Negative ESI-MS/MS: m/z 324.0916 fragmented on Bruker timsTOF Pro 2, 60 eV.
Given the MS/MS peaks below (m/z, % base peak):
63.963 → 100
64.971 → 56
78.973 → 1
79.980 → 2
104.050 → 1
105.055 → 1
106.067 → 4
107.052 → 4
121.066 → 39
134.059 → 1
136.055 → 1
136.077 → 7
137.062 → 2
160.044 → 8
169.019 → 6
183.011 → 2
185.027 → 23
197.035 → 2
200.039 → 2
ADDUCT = [M-H]-
NEUTRAL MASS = 325.0984
FRAGMENTS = 185.027 C8H9O3S-; 160.044 C6H10NO2S-; 121.066 C8H9O-; 64.971 HO2S-; 63.963 O2S-
FORMULA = C15H19NO5S
GROUPS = carboxylic acid; methoxy; sulfonamide; benzene ring
SMILES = COCc1cc(C(=O)O)cc(S(=O)(=O)N2CC=C(C)CC2)c1
NAME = 3-(methoxymethyl)-5-[(4-methyl-1,2,3,6-tetrahydropyridin-1-yl)sulfonyl]benzoic acid
